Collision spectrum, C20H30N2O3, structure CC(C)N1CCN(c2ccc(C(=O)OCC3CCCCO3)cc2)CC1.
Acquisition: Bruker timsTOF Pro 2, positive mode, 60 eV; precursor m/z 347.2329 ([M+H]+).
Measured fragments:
(77.039 0.03) C6H5+ / (91.055 0.03) C7H7+ / (103.055 0.03) C8H7+ / (118.066 0.11) C8H8N+ / (119.073 0.08) C8H9N+ / (120.081 0.20) C8H10N+ / (146.061 0.06) C9H8NO+ / (148.040 0.04) C8H6NO2+ / (150.055 0.04) C8H8NO2+ / (164.071 1.00) C9H10NO2+ / (189.103 0.14) C11H13N2O+ / (262.144 0.14) C15H20NO3+
